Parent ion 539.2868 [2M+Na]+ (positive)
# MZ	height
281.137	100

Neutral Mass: 258.1481
Formula: C14H18N4O
Instrument: Bruker timsTOF Pro 2
Collision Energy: 40 eV
Ccs: 239.6
